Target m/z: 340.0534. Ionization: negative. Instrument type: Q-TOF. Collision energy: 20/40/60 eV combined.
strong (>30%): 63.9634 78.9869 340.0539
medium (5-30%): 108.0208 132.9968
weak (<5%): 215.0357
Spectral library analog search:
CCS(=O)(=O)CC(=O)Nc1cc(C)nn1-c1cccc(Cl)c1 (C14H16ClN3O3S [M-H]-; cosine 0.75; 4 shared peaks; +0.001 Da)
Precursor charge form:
[M-H]-
Formula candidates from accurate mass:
C11H17ClFN3O4S (-1.6 ppm), C14H16ClN3O3S (+1.7 ppm), C23H7N3O (+5.2 ppm), C18H16NO2PS (-9.6 ppm); 106 CHNOPSFCl formulas within 10 ppm
Which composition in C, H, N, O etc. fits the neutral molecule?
C14H16ClN3O3S
Ion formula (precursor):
C14H15ClN3O3S-
What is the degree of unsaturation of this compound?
8
Any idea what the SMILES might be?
CS(=O)(=O)CCC(=O)Nc1cnn(Cc2ccc(Cl)cc2)c1
